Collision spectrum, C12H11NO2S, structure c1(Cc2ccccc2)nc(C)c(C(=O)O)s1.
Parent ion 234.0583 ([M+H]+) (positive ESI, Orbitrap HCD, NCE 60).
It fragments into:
over 30%: m/z 72.0025 / 91.0539 [C7H7+] / 100.0213 [C4H6NS+] / 156.0113 [C6H6NO2S+]
5 to 30%: m/z 44.9792 / 58.9947 / 70.9947 / 83.0125 / 85.0103 / 87.9974 / 110.0057 [C5H4NS+] / 128.0163 [C5H6NOS+]
